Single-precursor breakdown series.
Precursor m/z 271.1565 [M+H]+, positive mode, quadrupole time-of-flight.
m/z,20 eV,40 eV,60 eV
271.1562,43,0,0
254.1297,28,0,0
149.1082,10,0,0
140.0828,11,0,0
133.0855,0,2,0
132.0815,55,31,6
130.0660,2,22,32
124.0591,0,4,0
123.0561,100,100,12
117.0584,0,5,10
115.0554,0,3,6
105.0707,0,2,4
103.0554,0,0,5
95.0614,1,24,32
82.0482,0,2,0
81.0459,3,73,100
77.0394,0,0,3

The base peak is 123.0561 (C6H7N2O+) when the collision energy is low and 81.0459 (C4H5N2+) when it is high.
Peak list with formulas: 254.1297 C15H16N3O+; 140.0828 C6H10N3O+; 132.0815 C9H10N+; 130.0660 C9H8N+; 123.0561 C6H7N2O+; 117.0584 C8H7N+; 95.0614 C5H7N2+; 81.0459 C4H5N2+. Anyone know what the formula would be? C15H18N4O. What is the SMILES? NC1CN(C(=O)CCc2ncc[nH]2)Cc2ccccc21.
